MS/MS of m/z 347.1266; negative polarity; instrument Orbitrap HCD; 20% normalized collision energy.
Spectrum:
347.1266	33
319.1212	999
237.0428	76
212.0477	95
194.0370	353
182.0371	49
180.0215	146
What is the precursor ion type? [M-H]-. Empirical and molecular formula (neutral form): C17H21ClN4O2. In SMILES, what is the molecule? COc1cc(-c2cn(CC(=O)NC3CCCCC3)nn2)ccc1Cl.
